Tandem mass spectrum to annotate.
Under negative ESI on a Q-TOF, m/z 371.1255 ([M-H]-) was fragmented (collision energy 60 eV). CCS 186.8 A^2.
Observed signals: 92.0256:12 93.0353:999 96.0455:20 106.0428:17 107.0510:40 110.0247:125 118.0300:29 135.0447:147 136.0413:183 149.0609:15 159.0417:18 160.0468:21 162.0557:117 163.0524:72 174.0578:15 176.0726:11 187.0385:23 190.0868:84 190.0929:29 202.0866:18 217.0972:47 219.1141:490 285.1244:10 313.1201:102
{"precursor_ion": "C19H19N2O6-", "fragments": "313.1201 C17H17N2O4-, 219.1141 C12H15N2O2-, 190.0868 C11H12NO2-, 162.0557 C9H8NO2-, 136.0413 C7H6NO2-, 135.0447 C8H7O2-, 110.0247 C5H4NO2-, 93.0353 C6H5O-", "formula": "C19H20N2O6", "groups": "carboxylic acid, amide, benzene ring, piperidine, furan", "smiles": "O=C(O)COc1cccc(C(=O)NC2CCN(C(=O)c3ccoc3)CC2)c1", "name": "2-(3-{[1-(furan-3-carbonyl)piperidin-4-yl]carbamoyl}phenoxy)acetic acid"}
